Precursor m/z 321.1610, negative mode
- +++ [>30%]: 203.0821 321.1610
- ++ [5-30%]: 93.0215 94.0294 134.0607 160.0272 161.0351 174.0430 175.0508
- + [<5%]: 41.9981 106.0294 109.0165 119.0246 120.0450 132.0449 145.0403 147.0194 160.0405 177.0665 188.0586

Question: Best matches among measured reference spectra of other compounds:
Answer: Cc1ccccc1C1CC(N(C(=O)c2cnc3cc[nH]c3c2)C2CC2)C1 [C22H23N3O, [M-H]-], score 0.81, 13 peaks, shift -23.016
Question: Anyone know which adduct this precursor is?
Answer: [M-H]-
Question: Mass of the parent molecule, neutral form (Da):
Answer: 322.1681
Question: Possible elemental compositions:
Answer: C20H22N2O2 (+0.5 ppm), C10H20F2N8O2 (+1.7 ppm), C12H26N4O4S (+2.5 ppm), C18H27O3P (-4.7 ppm); 14 CHNOPSFCl formulas within 5 ppm
Question: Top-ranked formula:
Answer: C20H22N2O2
Question: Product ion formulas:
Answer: 203.0821 C11H11N2O2-, 175.0508 C9H7N2O2-, 174.0430 C9H6N2O2-, 161.0351 C8H5N2O2-, 160.0272 C8H4N2O2-, 134.0607 C8H8NO-, 94.0294 C5H4NO-, 93.0215 C5H3NO-
Question: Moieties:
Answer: amide, benzene ring, pyridine
Question: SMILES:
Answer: Cc1ccccc1C1CC(N(C(=O)c2cncc(O)c2)C2CC2)C1
Question: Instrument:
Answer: Orbitrap ID-X
Question: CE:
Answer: merged NCE 20/45/60
